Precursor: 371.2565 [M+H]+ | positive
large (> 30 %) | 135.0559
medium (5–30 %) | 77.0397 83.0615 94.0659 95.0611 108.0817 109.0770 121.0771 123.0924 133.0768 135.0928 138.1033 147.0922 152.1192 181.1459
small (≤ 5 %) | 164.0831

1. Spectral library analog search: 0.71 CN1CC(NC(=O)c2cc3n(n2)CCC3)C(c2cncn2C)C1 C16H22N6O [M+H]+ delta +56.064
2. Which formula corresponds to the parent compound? C20H30N6O
3. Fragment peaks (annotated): 181.1459 C9H17N4+; 152.1192 C8H14N3+; 138.1033 C7H12N3+; 135.0928 C8H11N2+; 135.0559 C7H7N2O+; 109.0770 C6H9N2+; 95.0611 C5H7N2+; 94.0659 C6H8N+
4. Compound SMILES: Cn1cncc1C1CNCC1CNC(=O)c1cc(C2CC2)n(C(C)(C)C)n1
5. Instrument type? Bruker timsTOF Pro 2
6. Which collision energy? 60 eV
7. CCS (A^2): 199.0
